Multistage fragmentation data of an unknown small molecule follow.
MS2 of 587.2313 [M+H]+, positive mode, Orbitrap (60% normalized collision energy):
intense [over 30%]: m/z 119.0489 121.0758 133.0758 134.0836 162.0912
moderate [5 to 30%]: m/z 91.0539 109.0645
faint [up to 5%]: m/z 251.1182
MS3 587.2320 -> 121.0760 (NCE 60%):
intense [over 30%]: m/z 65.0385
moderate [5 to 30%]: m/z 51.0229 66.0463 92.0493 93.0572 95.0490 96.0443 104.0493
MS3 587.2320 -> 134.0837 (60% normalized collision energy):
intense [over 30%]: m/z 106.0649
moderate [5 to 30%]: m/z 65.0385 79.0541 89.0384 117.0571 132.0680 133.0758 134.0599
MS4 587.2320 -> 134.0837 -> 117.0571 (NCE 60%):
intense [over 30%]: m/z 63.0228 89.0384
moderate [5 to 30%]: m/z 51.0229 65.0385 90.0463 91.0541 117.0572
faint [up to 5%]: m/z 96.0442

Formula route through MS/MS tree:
C32H35N4O5S+ -(C25H26N2O5S)-> C7H9N2+
C32H35N4O5S+ -(C24H25N2O5S)-> C8H10N2+ -(H3N)-> C8H7N+
1. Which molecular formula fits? C32H34N4O5S
2. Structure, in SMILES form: COc1ccc(-c2cccc(C(=O)N(C)C)c2)cc1S(=O)(=O)Nc1cccc(NCCNC(=O)c2cccc(C)c2)c1
3. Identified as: Orexin 2 Receptor Agonist
